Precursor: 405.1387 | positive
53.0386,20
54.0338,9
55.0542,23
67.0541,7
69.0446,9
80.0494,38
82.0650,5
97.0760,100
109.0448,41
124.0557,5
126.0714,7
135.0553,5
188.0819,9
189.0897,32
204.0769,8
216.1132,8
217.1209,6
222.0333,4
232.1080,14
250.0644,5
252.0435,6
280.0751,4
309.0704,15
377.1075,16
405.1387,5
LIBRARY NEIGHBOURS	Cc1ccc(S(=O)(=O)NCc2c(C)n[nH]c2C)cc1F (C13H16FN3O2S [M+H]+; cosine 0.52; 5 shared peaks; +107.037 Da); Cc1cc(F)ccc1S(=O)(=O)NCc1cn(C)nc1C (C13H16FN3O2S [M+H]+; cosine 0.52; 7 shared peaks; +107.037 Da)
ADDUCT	[M+H]+
NEUTRAL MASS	404.1318
FORMULA	C19H21FN4O3S
SMILES	Cc1[nH]c(-c2nnc(C3CCC3)o2)c(C)c1S(=O)(=O)NCc1ccccc1F
NAME	5-(5-CYCLOBUTYL-1,3,4-OXADIAZOL-2-YL)-N-[(2-FLUOROPHENYL)METHYL]-2,4-DIMETHYL-1H-PYRROLE-3-SULFONAMIDE
INSTRUMENT	Orbitrap ID-X
COLLISION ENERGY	NCE 45%
